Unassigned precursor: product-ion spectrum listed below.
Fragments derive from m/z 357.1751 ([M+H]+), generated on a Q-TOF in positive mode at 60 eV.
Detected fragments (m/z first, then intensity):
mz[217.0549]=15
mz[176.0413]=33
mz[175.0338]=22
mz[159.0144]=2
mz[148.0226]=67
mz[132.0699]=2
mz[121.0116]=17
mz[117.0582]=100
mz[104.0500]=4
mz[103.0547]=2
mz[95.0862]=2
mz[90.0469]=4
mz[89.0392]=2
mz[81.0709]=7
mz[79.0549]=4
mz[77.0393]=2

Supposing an [M+H]+ ion, M works out to 357.1751 - 1.0073 = 356.1678 Da.
Accurate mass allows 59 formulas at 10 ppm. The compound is C19H24N4OS (+2.1 ppm, 10 rings plus double bonds).
Sub-formulas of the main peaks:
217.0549 C10H9N4S+, loss of C9H16O
81.0709 C6H9+, loss of C13H16N4OS
79.0549 C6H7+, loss of C13H18N4OS
Suggested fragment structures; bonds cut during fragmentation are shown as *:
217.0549 *Nc1nn2cc(-c3ccccc3)nc2s1
81.0709 *C1(*)CCCCC1
79.0549 *c1ccccc1
The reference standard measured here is 2-{1-[({6-phenylimidazo[2,1-b][1,3,4]thiadiazol-2-yl}amino)methyl]cyclohexyl}ethan-1-ol, C19H24N4OS, OCCC1(CNc2nn3cc(-c4ccccc4)nc3s2)CCCCC1.
